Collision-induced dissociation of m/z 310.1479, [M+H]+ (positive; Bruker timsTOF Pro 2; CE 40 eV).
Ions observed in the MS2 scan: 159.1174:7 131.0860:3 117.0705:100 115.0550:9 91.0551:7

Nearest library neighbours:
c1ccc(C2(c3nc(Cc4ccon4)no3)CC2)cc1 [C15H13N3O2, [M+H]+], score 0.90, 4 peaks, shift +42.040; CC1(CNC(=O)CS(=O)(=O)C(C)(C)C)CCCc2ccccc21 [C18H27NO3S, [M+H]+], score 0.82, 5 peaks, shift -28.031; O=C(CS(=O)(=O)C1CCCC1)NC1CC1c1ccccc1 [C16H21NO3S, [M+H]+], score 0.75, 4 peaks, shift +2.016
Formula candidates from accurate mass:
C14H17F2N5O (+1.6 ppm), C16H23NO3S (+2.5 ppm), C12H22F2N3O2P (-3.7 ppm), C16H20FNO4 (+9.7 ppm); 25 CHNOPSFCl formulas within 10 ppm
What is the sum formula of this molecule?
C16H23NO3S
Annotated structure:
CCS(=O)(=O)CC(=O)NCC1(C)CCCc2ccccc21
